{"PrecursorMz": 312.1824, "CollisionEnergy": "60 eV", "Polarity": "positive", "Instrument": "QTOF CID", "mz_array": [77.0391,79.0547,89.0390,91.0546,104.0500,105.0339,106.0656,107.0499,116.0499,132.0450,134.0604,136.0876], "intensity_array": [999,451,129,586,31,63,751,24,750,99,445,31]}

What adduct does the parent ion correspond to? [M+H]+
Neutral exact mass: 311.1746
Candidate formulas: C17H21N5O (+1.6 ppm), C9H25N7O3S (+3.7 ppm), C16H25NO5 (+5.9 ppm); 20 CHNOPSFCl formulas within 10 ppm
Deduce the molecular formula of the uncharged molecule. C17H21N5O
Can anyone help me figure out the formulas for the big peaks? 134.0604 C8H8NO+, 132.0450 C8H6NO+, 116.0499 C8H6N+, 106.0656 C7H8N+, 91.0546 C7H7+, 89.0390 C7H5+, 79.0547 C6H7+, 77.0391 C6H5+
Any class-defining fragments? 105.0339 = benzoyl, 77.0391 = phenyl
What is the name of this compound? N-methyl-2-[4-(3-methylpyrazin-2-yl)piperazine-1-carbonyl]aniline
Elucidated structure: CNc1ccccc1C(=O)N1CCN(c2nccnc2C)CC1
